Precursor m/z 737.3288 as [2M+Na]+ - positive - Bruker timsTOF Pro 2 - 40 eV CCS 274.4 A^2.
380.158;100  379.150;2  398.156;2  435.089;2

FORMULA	C19H23N3O4
FRAGMENTS	380.158 C19H23N3NaO4+
SMILES	CCc1ccccc1-n1cc(O)c(C(=O)N2CCOC3(CCOC3)C2)n1
